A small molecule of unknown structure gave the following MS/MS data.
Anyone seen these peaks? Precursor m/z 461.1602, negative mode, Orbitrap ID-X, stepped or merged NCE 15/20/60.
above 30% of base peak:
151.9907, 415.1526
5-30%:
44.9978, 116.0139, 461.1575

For [M+HCOO]- the neutral molecule weighs 461.1602 - 44.9982 = 416.1620.
82 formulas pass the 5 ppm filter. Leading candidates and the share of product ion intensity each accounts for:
C12H18F6N10 0.0 ppm, 100%
C16H22F2N6O5 +0.1 ppm, 100%
C21H25ClN4O3 +1.2 ppm, 100%
C20H25N4O4P +1.6 ppm, 100%
C17H26F2N6S2 -2.0 ppm, 100%
Coverage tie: C21H25ClN4O3 and C12H18F6N10. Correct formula C21H25ClN4O3, mass error +1.2 ppm, RDBE 11.
Explaining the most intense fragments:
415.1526 C21H24ClN4O3-, loss of formic acid from the adduct (CH2O2)
151.9907 C7H3ClNO-, loss of C15H23N3O4
116.0139 C7H2NO-, loss of C15H24ClN3O4
Structural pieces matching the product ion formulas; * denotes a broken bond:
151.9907 *Oc1ccc(C#N)c(Cl)c1
116.0139 *Oc1ccc(C#N)c(*)c1
Compound: Androgen receptor antagonist 1. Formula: C21H25ClN4O3. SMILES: OCCn1cc(C(=O)NC2C(C)(C)C(Oc3ccc(C#N)c(Cl)c3)C2(C)C)cn1.
